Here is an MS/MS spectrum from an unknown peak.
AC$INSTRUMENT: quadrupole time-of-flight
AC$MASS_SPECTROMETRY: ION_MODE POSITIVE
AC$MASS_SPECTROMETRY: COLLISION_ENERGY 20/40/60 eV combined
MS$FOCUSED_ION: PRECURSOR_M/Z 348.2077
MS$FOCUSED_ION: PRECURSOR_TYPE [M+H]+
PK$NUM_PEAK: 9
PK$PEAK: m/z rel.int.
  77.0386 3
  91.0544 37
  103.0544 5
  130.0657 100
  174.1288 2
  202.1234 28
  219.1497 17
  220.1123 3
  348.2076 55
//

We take [M+H]+, so the intact neutral weighs 348.2077 - 1.0073 = 347.2004 Da.
How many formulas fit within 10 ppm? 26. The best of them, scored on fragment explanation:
C19H26FN3O2 -1.4 ppm, 98%
C22H25N3O +1.9 ppm, 100%
C20H30NO2P -2.9 ppm, 90%
C19H29N3OS -7.8 ppm, 98%
Candidate C22H25N3O preferred (+1.9 ppm, RDBE 12); candidates such as C19H26FN3O2 achieve the same coverage only with more heteroatom kinds.
Here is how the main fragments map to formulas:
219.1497 C13H19N2O+, loss of C9H7N
202.1234 C13H16NO+, loss of C9H10N2
130.0657 C9H8N+, loss of C13H18N2O
103.0544 C8H7+, loss of C14H19N3O
91.0544 C7H7+, loss of C15H19N3O; benzyl/tropylium
Each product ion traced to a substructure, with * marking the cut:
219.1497 *NC(=O)C1CCN(Cc2ccccc2)CC1
202.1234 *C(=O)C1CCN(Cc2ccccc2)CC1
130.0657 *Cc1cc2ccccc2[nH]1
91.0544 *Cc1ccccc1
Hit: 1-benzyl-N-[(1H-indol-2-yl)methyl]piperidine-4-carboxamide, C22H25N3O, O=C(NCc1cc2ccccc2[nH]1)C1CCN(Cc2ccccc2)CC1
